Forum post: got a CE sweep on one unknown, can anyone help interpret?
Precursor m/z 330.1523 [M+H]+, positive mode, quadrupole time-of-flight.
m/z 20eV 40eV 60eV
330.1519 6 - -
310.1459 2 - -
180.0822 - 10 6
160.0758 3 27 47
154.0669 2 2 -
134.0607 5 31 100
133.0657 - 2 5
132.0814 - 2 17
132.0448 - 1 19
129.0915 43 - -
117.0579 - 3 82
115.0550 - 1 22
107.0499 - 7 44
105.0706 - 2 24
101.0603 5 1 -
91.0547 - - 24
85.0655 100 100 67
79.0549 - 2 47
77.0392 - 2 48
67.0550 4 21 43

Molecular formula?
C16H21F2NO4
What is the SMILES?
Cc1cccc(OC(F)F)c1NC(=O)C(C)OCC1CCCO1
